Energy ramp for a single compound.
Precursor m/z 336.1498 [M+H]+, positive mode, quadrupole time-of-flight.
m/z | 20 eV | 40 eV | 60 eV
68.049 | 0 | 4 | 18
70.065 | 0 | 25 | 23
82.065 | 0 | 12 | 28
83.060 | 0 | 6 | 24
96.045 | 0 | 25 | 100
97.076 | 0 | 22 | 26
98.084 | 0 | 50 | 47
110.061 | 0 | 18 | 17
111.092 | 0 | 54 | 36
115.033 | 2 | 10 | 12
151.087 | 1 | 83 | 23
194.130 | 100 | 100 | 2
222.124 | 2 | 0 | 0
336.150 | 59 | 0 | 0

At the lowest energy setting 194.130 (C10H16N3O+) is the base peak; at the highest, 96.045 (C5H6NO+) is.
Peak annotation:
194.130 C10H16N3O+; 151.087 C8H11N2O+; 115.033 C4H7N2S+; 111.092 C6H11N2+; 110.061 C6H8NO+; 98.084 C5H10N2+; 97.076 C5H9N2+; 96.045 C5H6NO+
Empirical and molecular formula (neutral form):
C15H21N5O2S
Can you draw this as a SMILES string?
Cc1cc(CN2CCN(CC(=O)Nc3nc(C)cs3)CC2)on1
